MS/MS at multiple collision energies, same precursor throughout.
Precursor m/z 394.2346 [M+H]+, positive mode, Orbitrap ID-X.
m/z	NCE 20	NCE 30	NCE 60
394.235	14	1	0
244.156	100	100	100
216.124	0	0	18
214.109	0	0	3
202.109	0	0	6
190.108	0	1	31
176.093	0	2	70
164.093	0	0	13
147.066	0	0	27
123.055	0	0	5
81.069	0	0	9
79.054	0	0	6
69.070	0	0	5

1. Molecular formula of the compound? C21H27N7O
2. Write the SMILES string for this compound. Cc1nc(N2CCC(COc3cc(C4CCC4)ncn3)CC2)c2cnn(C)c2n1
